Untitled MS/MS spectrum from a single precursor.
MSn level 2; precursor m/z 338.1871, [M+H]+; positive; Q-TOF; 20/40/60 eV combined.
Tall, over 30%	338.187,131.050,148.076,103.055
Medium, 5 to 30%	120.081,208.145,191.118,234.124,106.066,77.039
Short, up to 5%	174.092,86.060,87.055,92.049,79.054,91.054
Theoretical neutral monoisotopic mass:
337.1790
Parent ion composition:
C20H24N3O2+
Suggest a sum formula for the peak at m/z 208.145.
C11H18N3O+
For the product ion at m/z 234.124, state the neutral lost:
C8H8
Neutral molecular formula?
C20H23N3O2
Q: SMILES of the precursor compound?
Cc1cncc(CCC(=O)N2CCNC(=O)CC2c2ccccc2)c1
